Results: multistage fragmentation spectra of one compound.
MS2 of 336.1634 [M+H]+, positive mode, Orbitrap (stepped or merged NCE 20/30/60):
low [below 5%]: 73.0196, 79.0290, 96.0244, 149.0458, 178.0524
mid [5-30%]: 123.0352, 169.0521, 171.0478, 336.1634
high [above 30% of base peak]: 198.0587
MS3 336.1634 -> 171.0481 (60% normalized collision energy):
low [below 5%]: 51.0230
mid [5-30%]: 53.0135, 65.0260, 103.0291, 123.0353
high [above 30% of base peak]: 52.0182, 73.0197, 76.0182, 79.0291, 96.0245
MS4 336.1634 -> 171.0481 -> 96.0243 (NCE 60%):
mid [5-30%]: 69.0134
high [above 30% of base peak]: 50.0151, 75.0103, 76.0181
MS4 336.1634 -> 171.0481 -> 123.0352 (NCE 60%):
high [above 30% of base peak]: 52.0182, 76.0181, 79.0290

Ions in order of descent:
C16H20F2N5O+ -(C10H15NO)-> C6H5F2N4+ -(FHN2)-> C6H4FN2+
1. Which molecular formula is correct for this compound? C16H19F2N5O
2. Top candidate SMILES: C1CC1C1N(c2ccc3nnc(C(F)F)n3n2)CC12CCOCC2
